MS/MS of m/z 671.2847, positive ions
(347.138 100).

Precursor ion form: [2M+Na]+. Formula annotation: C19H20N2O3. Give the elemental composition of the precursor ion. C38H40N4NaO6+. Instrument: Bruker timsTOF Pro 2. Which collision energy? 40 eV. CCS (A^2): 257.6.
